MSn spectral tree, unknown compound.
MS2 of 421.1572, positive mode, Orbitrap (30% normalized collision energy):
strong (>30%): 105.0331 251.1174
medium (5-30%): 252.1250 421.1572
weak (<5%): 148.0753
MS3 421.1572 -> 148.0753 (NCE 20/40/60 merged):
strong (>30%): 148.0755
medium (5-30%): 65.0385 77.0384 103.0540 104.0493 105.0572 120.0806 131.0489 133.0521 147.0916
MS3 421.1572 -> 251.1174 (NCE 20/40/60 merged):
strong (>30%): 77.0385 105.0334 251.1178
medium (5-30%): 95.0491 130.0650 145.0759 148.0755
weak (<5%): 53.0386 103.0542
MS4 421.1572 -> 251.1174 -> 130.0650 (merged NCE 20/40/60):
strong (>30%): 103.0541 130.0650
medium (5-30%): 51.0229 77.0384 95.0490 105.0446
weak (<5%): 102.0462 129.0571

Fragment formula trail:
C24H25N2O3S+ -(C15H15NO2S)-> C9H10NO+
C24H25N2O3S+ -(C8H10O2S)-> C16H15N2O+ -(C7H7NO)-> C9H8N+
Question: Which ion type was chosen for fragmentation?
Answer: [M+H]+
Question: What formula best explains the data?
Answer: C24H24N2O3S
Question: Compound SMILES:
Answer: Cc1ccc(C)c(S(=O)(=O)Nc2ccc3c(c2)CCCN3C(=O)c2ccccc2)c1
Question: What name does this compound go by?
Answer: N-(1-benzoyl-1,2,3,4-tetrahydroquinolin-6-yl)-2,5-dimethylbenzene-1-sulfonamide
